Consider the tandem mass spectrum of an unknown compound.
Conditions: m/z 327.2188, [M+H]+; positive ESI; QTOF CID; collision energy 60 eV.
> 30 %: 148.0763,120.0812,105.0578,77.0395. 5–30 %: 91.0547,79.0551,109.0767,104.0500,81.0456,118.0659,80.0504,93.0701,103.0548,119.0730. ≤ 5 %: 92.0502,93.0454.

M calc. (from [M+H]+): 327.2188 - 1.0073 = 326.2115 Da
20 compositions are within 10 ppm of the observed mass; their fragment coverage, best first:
C16H27FN4O2 -0.9 ppm, 100%
C17H31N2O2P -2.4 ppm, 100%
C19H26N4O +2.6 ppm, 100%
C16H30N4OS -7.7 ppm, 100%
C12H23FN10 +7.4 ppm, 70%
Tied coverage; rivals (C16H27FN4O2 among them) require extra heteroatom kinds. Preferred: C19H26N4O, +2.6 ppm, RDBE 9.
Reading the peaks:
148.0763 C9H10NO+, loss of C10H17N3
120.0812 C8H10N+, loss of C11H17N3O
109.0767 C6H9N2+, loss of C13H18N2O
105.0578 C7H7N+, loss of C12H20N3O
91.0547 C7H7+, loss of C12H20N4O
79.0551 C6H7+, loss of C13H20N4O
77.0395 C6H5+, loss of C13H22N4O; phenyl
Cleavage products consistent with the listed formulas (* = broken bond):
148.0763 *C(=O)c1ccc(N(C)C)cc1
120.0812 *c1ccc(N(C)C)cc1
109.0767 *C(*)c1cnn(CC)c1
79.0551 *c1ccc(*)cc1
Final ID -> C1(c2cnn(CC)c2)CCN(C(=O)c2ccc(N(C)C)cc2)CC1 | C19H26N4O
